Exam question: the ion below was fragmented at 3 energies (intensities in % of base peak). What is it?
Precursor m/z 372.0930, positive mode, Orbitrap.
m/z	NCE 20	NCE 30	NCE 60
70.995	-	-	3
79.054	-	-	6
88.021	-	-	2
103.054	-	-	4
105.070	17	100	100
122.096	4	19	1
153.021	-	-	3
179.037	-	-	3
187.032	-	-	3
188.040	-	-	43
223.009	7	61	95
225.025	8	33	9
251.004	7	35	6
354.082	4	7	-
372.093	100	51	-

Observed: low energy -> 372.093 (C19H19ClN3OS+) base peak; high energy -> 105.070 (C8H9+) base peak.
The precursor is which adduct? [M+H]+
Major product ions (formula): 251.004 C11H8ClN2OS+, 225.025 C10H10ClN2S+, 223.009 C10H8ClN2S+, 188.040 C10H8N2S+, 122.096 C8H12N+, 105.070 C8H9+
Molecular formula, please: C19H18ClN3OS
Tentative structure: O=C(Cc1csc(Nc2cccc(Cl)c2)n1)NCCc1ccccc1
